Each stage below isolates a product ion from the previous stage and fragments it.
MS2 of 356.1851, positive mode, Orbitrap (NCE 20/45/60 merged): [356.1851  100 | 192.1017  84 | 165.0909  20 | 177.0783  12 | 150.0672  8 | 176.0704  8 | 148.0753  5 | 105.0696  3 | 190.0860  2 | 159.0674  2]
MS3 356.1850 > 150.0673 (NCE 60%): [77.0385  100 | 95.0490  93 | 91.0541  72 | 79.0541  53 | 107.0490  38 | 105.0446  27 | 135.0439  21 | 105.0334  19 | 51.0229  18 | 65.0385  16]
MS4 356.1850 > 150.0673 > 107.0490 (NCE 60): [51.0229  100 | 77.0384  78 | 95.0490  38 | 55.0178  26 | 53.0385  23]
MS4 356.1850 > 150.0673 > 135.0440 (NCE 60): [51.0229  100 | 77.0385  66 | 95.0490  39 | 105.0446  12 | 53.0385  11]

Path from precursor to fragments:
C21H26NO4+ -(C12H16NO2)-> C9H10O2+ -(C2H3O)-> C7H7O+
C21H26NO4+ -(C12H16NO2)-> C9H10O2+ -(CH3)-> C8H7O2+
Identify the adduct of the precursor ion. [M+H]+
Which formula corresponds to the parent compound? C21H25NO4
Chemical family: Protoberberine alkaloids and derivatives
Identify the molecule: D-Tetrahydropalmatine
Q: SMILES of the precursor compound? COc1cc2c(cc1OC)C1Cc3ccc(OC)c(OC)c3CN1CC2
It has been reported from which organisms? Corydalis cava, Stephania venosa and others
